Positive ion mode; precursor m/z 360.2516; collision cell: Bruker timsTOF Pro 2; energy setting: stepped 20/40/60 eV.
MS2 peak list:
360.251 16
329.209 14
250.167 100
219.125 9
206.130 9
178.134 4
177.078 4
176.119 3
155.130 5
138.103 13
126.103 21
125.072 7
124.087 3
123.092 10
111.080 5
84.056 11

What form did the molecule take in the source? [M+H]+
Computed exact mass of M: 359.2434
Parent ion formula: C18H30N7O+
Major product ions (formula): 329.209 C17H25N6O+, 250.167 C12H20N5O+, 126.103 C6H12N3+
Which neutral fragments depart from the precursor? CH5N (methylamine) to 329.209
Neutral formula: C18H29N7O
How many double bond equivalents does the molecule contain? 8
Inferred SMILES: CCCn1c(C)nnc1CNC1CC(=O)N(C)C1c1c(C)nn(C)c1C
